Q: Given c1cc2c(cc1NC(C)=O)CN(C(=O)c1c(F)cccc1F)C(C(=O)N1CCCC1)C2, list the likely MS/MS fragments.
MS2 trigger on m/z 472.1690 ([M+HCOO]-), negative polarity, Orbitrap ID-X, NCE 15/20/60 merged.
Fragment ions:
LARGE (>30%) at m/z 44.998.
MEDIUM (5-30%) at m/z 426.162 [C23H22F2N3O3-] / 160.075 / 113.020.
SMALL (<5%) at m/z 118.065 / 93.014 / 246.079 / 307.086 / 149.027 [C11H3N-] / 41.998 [CNO-] / 187.086 / 265.077.
